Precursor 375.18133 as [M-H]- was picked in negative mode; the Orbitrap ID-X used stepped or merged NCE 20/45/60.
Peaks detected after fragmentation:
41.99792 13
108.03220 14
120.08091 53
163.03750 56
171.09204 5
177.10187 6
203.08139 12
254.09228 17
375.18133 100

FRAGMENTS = 254.09228 C14H12N3O2-, 163.03750 C7H5N3O2-, 120.08091 C8H10N-
FORMULA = C22H24N4O2
GROUPS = amide; benzene ring; pyrazole
SMILES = Cc1cccc(C)c1NC(=O)CNC(=O)c1cnn(Cc2ccccc2)c1C
